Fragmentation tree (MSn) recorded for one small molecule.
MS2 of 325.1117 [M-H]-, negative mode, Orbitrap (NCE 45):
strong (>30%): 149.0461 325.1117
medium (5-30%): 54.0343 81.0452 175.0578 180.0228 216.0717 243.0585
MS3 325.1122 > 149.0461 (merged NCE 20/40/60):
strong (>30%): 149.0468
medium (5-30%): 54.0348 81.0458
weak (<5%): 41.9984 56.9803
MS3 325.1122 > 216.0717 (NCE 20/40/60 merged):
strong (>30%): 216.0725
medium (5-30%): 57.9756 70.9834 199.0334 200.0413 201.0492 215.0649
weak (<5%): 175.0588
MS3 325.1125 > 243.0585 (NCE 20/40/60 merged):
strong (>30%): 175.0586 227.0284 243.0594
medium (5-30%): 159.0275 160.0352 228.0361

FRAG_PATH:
C17H17N4OS- -(C5H5N2O)-> C12H12N2S-
C17H17N4OS- -(C4H6N2)-> C13H11N2OS-
- Write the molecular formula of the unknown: C17H18N4OS
- Enter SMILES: CC(C)c1ccc(-c2csc(NC(=O)c3ccnn3C)n2)cc1
